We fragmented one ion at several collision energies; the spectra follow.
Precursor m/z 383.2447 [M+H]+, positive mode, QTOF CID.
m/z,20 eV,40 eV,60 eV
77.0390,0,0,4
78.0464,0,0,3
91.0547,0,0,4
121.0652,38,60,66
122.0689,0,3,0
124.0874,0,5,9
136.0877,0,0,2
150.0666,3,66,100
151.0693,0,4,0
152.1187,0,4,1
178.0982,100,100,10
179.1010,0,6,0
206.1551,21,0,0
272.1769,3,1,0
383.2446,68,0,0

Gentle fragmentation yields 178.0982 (C9H12N3O+) as the main ion, while stronger fragmentation makes 150.0666 (C7H8N3O+) the main ion.
{"fragments": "206.1551 C13H20NO+, 178.0982 C9H12N3O+, 150.0666 C7H8N3O+, 121.0652 C8H9O+", "formula": "C22H30N4O2", "smiles": "COc1ccc(CN(C(=O)Nc2cc(C3CCC3)nn2C)C(C)C2CC2)cc1"}
